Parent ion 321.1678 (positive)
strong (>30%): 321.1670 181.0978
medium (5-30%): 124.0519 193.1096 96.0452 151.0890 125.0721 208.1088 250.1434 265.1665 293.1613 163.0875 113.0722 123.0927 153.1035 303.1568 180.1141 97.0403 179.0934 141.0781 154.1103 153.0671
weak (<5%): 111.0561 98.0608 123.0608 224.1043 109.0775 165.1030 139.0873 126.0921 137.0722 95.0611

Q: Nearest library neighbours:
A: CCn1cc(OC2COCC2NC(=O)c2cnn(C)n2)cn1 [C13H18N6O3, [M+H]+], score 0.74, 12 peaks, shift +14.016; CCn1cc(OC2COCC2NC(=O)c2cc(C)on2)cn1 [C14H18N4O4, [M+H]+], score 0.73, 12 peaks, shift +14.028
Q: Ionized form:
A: [M+H]+
Q: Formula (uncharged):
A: C14H20N6O3
Q: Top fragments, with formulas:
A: 208.1088 C10H14N3O2+; 193.1096 C9H13N4O+; 181.0978 C9H13N2O2+; 163.0875 C9H11N2O+; 125.0721 C6H9N2O+; 124.0519 C5H6N3O+; 113.0722 C5H9N2O+; 96.0452 C5H6NO+
Q: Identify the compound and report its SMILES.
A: CCn1cc(OC2COCC2NC(=O)c2nnn(C)c2C)cn1
Q: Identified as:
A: N-[(3S,4S)-4-[(1-ethyl-1H-pyrazol-4-yl)oxy]oxolan-3-yl]-1,5-dimethyl-1H-1,2,3-triazole-4-carboxamide
Q: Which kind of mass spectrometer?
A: Bruker timsTOF Pro 2
Q: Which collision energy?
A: 20/40/60 eV combined
